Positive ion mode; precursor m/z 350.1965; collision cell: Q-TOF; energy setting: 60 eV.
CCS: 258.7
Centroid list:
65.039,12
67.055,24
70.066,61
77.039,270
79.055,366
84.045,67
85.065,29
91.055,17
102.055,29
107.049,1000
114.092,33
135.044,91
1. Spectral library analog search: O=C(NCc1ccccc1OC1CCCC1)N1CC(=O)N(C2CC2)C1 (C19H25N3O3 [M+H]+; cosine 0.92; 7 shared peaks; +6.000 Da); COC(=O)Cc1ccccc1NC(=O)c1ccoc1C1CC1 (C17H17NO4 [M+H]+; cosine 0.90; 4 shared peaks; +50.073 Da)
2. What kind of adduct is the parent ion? [M+H]+
3. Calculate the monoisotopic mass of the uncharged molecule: 349.1889
4. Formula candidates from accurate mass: C15H23F4N5 (+0.8 ppm), C19H27NO5 (+0.9 ppm), C17H29F2NO2S (+1.5 ppm), C13H28N5O4P (+3.8 ppm), C20H28FNOS (+4.8 ppm); 31 CHNOPSFCl formulas within 10 ppm
5. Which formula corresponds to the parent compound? C19H27NO5
6. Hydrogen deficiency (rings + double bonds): 7
7. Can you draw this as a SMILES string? O1CCC(N(CCC(=O)O)C(=O)Cc2ccccc2OC(C)C)CC1
